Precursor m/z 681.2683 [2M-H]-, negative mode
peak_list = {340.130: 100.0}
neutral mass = 341.1376
formula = C18H19N3O4
precursor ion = C36H37N6O8-
instrument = Bruker timsTOF Pro 2
collision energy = 20 eV
ccs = 255.5
